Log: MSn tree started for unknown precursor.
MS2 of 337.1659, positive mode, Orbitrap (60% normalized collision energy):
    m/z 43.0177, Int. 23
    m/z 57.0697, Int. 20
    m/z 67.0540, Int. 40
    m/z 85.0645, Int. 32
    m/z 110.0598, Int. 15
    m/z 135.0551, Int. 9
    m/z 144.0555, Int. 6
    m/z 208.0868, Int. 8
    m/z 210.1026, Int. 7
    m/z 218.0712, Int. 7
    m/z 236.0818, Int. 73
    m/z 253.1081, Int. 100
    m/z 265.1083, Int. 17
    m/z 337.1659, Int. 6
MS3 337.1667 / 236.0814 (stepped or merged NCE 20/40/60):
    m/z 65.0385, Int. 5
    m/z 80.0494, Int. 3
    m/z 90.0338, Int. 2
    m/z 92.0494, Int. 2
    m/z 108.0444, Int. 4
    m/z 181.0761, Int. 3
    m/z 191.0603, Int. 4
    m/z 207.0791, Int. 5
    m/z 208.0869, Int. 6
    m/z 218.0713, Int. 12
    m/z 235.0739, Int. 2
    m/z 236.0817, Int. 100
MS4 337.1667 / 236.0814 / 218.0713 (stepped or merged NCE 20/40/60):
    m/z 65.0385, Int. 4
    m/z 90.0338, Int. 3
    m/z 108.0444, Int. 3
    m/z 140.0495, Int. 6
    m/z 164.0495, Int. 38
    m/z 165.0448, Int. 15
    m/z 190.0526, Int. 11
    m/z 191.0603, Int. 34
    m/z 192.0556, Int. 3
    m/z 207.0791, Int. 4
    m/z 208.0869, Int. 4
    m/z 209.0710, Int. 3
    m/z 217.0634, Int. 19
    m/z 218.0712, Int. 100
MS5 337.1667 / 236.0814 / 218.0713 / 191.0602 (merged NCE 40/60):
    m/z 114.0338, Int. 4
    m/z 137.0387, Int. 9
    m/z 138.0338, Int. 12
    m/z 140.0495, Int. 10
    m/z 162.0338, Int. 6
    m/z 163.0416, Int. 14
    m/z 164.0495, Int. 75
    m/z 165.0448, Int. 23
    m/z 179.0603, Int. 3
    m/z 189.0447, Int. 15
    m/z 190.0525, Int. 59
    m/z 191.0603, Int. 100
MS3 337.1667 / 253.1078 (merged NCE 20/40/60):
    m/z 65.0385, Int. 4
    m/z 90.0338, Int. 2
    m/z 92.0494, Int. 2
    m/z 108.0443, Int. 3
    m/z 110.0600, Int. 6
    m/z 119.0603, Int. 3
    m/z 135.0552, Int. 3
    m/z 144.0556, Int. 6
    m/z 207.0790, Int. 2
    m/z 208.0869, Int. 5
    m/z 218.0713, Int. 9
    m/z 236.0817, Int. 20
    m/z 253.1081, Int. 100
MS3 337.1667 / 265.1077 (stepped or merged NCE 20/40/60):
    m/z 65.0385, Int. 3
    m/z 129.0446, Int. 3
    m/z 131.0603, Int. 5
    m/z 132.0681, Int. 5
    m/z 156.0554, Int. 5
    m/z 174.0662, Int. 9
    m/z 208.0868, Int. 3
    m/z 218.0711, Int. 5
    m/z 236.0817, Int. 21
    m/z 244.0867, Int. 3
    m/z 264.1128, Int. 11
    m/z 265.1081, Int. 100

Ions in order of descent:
C19H21N4O2+, minus C5H11NO gives C14H10N3O+, minus H2O gives C14H8N3+, minus CHN gives C13H7N2+
C19H21N4O2+, minus C5H8O gives C14H13N4O+
C19H21N4O2+, minus C4H8O gives C15H13N4O+
ADDUCT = [M+H]+
FORMULA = C19H20N4O2
SMILES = Oc1cccc(Nc2nc(NCC3CCCO3)c3ccccc3n2)c1
NAME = GNF-Pf-2034
